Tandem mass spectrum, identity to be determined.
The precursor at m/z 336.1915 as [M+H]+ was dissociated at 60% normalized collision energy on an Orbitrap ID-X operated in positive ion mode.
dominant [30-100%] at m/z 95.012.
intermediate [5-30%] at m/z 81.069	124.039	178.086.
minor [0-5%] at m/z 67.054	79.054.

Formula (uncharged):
C17H25N3O4
Give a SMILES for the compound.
C1CC(NC(=O)NC2CCN(C(=O)c3ccco3)CC2)CCC1O
